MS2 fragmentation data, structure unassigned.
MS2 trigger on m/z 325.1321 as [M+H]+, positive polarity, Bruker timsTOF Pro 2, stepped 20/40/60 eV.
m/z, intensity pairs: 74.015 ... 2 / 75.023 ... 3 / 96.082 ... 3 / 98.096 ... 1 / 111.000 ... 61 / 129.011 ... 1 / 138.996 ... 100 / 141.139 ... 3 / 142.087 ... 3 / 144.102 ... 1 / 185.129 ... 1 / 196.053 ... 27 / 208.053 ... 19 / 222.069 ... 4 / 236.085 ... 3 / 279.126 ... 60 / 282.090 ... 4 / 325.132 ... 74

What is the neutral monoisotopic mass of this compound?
324.1241
Which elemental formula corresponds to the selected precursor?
C16H22ClN2O3+
For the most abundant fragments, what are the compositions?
282.090 C14H17ClNO3+, 279.126 C15H20ClN2O+, 222.069 C12H13ClNO+, 208.053 C11H11ClNO+, 196.053 C10H11ClNO+, 138.996 C7H4ClO+, 111.000 C6H4Cl+, 75.023 C6H3+
Give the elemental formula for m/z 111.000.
C6H4Cl+
From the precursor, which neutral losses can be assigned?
CH2O2 (formic acid (or H2O + CO)) to 279.126
Determine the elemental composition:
C16H21ClN2O3
Unsaturation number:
7
Functional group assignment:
carboxylic acid, amide, tertiary amine, benzene ring, aryl chloride
Structure, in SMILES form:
CCC(C(=O)O)N1CCCN(C(=O)c2cccc(Cl)c2)CC1
